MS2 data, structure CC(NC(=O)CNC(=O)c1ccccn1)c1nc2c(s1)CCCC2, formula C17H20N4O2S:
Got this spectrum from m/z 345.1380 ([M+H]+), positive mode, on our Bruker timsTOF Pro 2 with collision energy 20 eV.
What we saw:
m/z	Height [%]	Ion
135.056	3.0	C7H7N2O+
163.051	7.6	C8H7N2O2+
166.069	100.0	C9H12NS+
168.065	4.4
183.096	5.3	C9H15N2S+
345.139	41.2	C17H21N4O2S+
